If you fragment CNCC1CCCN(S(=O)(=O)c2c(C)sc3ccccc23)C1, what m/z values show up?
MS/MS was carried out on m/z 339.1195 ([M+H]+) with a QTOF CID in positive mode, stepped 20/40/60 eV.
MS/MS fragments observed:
strong (>30%): 147.0266 163.0215 339.1203
medium (5-30%): 82.0652 84.0808 91.0544 135.0266 210.9887 308.0778
weak (<5%): 96.0810 97.0883 98.0961 103.0547 110.0717 149.0227 165.0184 191.0852
Ion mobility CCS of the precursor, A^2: 176.8
